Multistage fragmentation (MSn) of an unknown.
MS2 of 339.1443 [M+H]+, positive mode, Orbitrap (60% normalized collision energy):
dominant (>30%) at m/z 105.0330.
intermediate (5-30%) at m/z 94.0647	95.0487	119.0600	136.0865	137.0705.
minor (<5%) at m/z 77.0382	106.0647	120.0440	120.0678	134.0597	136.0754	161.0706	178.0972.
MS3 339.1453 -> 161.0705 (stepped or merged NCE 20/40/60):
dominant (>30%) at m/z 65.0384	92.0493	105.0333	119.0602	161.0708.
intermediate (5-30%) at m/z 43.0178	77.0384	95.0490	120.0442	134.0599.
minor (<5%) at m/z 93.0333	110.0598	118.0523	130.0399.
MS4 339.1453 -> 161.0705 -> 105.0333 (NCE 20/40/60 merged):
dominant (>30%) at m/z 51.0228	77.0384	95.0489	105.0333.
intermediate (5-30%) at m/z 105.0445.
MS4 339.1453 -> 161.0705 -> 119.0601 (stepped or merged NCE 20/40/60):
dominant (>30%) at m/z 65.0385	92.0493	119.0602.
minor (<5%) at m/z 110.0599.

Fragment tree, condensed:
C18H19N4O3+ -(C9H10N2O2)-> C9H9N2O+ -(C2H4N2)-> C7H5O+
C18H19N4O3+ -(C9H10N2O2)-> C9H9N2O+ -(C2H2O)-> C7H7N2+
Formula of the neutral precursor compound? C18H18N4O3. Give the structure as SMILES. CC(=O)Nc1ccc(C=NNC(=O)CNC(=O)c2ccccc2)cc1.
